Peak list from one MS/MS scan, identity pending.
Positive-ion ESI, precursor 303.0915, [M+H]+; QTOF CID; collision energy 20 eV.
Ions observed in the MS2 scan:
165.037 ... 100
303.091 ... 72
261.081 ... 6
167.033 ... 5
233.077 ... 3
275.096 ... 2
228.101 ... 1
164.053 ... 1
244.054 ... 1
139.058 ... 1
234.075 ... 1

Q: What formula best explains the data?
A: C14H14N4O2S
Q: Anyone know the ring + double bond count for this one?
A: 10
Q: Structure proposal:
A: Cc1nc(Cc2noc(-c3cc4c(s3)CCCC4)n2)no1
Q: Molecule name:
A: 3-[(5-methyl-1,2,4-oxadiazol-3-yl)methyl]-5-(4,5,6,7-tetrahydro-1-benzothiophen-2-yl)-1,2,4-oxadiazole
